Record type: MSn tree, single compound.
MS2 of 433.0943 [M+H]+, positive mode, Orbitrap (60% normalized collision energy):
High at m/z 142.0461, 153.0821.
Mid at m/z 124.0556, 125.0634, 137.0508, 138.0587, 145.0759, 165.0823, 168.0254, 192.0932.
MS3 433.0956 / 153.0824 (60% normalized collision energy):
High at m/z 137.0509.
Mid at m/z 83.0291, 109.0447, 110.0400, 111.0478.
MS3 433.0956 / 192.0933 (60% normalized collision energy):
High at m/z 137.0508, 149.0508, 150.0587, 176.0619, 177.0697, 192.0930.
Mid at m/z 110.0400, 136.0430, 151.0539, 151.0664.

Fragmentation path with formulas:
C17H17F4N4O3S+, minus C9H7F3N2O3S gives C8H10FN2+
C17H17F4N4O3S+, minus C7H6F3NO3S gives C10H11FN3+
Formula	C17H16F4N4O3S
Smiles	CN1c2ccc(F)cc2N(CCNC(=O)Nc2ccccc2C(F)(F)F)S1(=O)=O
